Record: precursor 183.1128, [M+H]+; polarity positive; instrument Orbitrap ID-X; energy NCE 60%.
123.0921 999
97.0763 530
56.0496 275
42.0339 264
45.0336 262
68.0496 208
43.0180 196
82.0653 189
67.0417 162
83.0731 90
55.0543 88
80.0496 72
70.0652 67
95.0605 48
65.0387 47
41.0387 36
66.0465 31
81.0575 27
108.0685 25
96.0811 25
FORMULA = C9H14N2O2
PRECURSOR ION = C9H15N2O2+
FRAGMENTS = 123.0921 C7H11N2+, 97.0763 C5H9N2+, 45.0336 C2H5O+
SMILES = Cc1n[nH]c(C)c1C(C)CC(=O)O
